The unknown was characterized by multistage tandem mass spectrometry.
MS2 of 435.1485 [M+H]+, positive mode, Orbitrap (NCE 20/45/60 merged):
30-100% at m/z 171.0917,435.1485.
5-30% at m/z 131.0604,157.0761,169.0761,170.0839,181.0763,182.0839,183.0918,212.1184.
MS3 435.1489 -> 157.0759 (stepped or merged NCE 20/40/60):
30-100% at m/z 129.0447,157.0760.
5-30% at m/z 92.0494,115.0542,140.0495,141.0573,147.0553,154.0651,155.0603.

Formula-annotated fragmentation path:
C23H23N4O3S+ -(C13H14N2O3S)-> C10H9N2+
So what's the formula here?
C23H22N4O3S
Connectivity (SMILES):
Cc1nc(-c2ccc(S(=O)(=O)N3CCC(c4ccc5cccnc5n4)CC3)cc2)co1
